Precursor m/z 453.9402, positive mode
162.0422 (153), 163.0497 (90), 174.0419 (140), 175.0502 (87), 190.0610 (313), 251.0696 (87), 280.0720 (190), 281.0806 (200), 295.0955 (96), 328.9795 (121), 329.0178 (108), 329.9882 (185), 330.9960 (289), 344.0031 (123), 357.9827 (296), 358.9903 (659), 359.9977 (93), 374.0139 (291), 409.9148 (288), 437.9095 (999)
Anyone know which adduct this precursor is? [M+H]+
Empirical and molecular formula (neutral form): C16H13Br2N3O3
Assigned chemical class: Benzodiazines
Exam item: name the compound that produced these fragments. WHI-P97
Any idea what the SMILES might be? COc1cc2ncnc(Nc3cc(Br)c(O)c(Br)c3)c2cc1OC
Instrument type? Orbitrap ID-X
Which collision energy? NCE 60%
